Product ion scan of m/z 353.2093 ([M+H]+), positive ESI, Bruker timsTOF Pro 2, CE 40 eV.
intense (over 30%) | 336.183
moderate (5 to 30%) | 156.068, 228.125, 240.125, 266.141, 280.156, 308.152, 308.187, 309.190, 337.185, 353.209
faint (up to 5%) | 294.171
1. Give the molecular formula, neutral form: C19H24N6O
2. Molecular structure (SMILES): Cn1c(-c2cn(C)c3ccccc23)nnc1N1CCCC(CC(N)=O)C1
3. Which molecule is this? 2-{1-[4-methyl-5-(1-methyl-1H-indol-3-yl)-4H-1,2,4-triazol-3-yl]piperidin-3-yl}acetamide
